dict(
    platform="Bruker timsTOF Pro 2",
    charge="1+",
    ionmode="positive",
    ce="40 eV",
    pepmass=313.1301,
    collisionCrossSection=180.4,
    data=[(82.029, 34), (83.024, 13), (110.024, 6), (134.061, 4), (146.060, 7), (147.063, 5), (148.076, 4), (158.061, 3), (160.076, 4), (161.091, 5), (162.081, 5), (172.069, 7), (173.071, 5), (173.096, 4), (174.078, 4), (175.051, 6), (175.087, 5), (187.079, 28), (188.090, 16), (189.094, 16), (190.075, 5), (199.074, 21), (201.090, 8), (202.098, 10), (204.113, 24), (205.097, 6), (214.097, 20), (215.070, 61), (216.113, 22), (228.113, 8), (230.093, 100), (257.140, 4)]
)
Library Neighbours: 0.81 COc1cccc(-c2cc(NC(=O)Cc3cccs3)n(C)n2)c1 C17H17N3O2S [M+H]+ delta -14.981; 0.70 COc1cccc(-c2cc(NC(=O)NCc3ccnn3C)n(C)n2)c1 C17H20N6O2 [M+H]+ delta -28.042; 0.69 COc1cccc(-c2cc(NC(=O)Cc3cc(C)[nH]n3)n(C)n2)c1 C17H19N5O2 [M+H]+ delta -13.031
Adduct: [M+H]+
Formula: C16H16N4O3
Smiles: COc1cccc(-c2cc(NC(=O)c3cc(C)no3)n(C)n2)c1
